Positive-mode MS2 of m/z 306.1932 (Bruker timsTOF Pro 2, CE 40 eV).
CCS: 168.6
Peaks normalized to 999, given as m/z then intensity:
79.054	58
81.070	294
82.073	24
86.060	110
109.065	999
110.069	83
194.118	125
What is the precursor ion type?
[M+H]+
Which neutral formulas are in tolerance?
C15H23N5O2 (+2.5 ppm), C15H31NOS2 (+4.0 ppm), C10H23F4N5O (+6.7 ppm), C14H27NO6 (+6.8 ppm); 10 CHNOPSFCl formulas within 10 ppm
Which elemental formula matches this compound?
C15H23N5O2
What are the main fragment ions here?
194.118 C11H16NO2+; 109.065 C7H9O+; 86.060 C4H8NO+; 81.070 C6H9+; 79.054 C6H7+
Name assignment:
rac-(1R,2S)-N-[(3-methyl-1H-1,2,4-triazol-5-yl)methyl]-2-(2-oxopyrrolidin-1-yl)cyclohexane-1-carboxamide
Candidate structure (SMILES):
Cc1n[nH]c(CNC(=O)C2CCCCC2N2CCCC2=O)n1
